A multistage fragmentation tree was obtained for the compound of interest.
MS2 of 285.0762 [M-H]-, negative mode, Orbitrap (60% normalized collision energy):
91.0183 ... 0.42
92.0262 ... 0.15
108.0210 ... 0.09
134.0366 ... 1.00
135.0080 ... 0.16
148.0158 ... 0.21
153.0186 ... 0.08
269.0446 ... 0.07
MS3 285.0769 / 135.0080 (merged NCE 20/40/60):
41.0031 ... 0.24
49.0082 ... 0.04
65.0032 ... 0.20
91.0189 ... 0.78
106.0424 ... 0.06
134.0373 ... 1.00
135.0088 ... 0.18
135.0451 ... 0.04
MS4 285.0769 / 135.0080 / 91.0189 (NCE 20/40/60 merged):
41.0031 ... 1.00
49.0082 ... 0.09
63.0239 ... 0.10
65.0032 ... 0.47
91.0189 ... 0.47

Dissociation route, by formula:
C16H13O5-, minus C9H10O2 gives C7H3O3-, minus CO2 gives C6H3O-
Question: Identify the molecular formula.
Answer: C16H14O5
Question: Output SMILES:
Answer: COc1cc(C=CC(=O)c2ccc(O)cc2O)ccc1O
Question: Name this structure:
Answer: Homobutein
